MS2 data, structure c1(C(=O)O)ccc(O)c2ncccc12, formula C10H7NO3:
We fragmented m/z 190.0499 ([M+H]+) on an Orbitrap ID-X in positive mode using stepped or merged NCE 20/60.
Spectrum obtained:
- minor [≤ 5 %]: 89.0383 134.0598
- intermediate [5–30 %]: 117.0571 [C8H7N+] 118.0649 [C8H8N+] 91.0539 146.0598 [C9H8NO+] 128.0492 [C9H6N+] 116.0492 [C8H6N+] 145.0521 [C9H7NO+] 144.0442 [C9H6NO+]
- dominant [> 30 %]: 190.0498 [C10H8NO3+]
